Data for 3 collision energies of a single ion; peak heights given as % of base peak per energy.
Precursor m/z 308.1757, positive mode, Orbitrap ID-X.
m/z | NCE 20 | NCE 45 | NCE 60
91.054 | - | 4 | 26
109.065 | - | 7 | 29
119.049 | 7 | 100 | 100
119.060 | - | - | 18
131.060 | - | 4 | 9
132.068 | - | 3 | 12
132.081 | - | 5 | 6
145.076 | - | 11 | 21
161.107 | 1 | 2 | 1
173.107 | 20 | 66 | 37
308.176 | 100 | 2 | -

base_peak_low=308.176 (C19H22N3O+); base_peak_high=119.049 (C8H7O+)
adduct: [M+H]+
formula: C19H21N3O
smiles: CCCn1c(CNC(=O)c2cccc(C)c2)nc2ccccc21
